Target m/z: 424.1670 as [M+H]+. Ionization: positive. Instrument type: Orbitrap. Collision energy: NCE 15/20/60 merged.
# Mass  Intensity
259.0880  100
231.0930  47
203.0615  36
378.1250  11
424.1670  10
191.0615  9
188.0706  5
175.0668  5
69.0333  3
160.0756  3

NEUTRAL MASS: 423.1594
PRECURSOR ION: C23H23FN3O4+
FRAGMENTS: 378.1250 C21H17FN3O3+; 259.0880 C14H12FN2O2+; 231.0930 C13H12FN2O+; 203.0615 C11H8FN2O+; 191.0615 C10H8FN2O+
NEUTRAL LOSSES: C2H6O (ethanol) to 378.1250
FORMULA: C23H22FN3O4
RDBE: 14
GROUPS: ester, amide, benzene ring, aryl fluoride
SMILES: CCOC(=O)c1ccccc1NC(=O)CCCn1nc(-c2ccc(F)cc2)ccc1=O
